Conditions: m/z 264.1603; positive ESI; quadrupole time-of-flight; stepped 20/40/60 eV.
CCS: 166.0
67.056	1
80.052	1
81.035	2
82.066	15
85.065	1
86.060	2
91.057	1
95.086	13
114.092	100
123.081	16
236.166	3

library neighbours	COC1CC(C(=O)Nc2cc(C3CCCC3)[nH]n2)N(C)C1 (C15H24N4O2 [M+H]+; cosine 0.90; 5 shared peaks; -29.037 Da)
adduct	[M+H-NH3]+
neutral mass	280.1787
formula	C15H24N2O3
name	1-[2-(cyclohex-1-en-1-yl)acetyl]-2-(methoxymethyl)pyrrolidine-2-carboxamide
smiles	COCC1(C(N)=O)CCCN1C(=O)CC1=CCCCC1
